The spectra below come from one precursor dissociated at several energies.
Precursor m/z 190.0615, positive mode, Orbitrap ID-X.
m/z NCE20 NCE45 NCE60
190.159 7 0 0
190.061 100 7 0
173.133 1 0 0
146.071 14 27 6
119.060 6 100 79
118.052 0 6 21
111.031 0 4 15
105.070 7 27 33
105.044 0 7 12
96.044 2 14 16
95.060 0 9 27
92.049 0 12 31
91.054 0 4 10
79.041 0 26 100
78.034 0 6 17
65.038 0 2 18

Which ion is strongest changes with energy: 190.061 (C9H8N3O2+) at the low end, 79.041 (C5H5N+) at the high end.
- Ionization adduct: [M+H]+
- Assign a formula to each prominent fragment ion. 146.071 C8H8N3+, 79.041 C5H5N+, 78.034 C5H4N+
- What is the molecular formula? C9H7N3O2
- Annotation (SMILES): O=C(O)c1ccn(-c2ccncc2)n1
